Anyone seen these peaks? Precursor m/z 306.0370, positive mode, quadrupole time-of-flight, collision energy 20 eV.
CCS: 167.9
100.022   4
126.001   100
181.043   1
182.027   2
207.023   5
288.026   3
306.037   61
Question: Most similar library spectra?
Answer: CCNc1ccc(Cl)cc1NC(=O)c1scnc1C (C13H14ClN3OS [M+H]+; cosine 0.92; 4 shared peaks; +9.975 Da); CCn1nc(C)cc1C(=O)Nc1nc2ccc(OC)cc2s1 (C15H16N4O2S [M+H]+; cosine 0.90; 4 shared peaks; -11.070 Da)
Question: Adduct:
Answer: [M+H]+
Question: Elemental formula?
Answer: C13H11N3O2S2
Question: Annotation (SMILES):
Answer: s1c(NC(=O)c2csnc2C)nc2c(OC)cccc12
